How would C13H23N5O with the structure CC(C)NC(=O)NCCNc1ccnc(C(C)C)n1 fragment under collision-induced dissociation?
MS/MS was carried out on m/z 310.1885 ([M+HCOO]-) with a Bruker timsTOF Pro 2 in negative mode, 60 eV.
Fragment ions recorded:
92.026 = 11 | 121.077 = 100 | 123.092 = 48 | 136.088 = 100 | 150.104 = 38 | 150.125 = 5 | 177.113 = 5 | 179.131 = 67
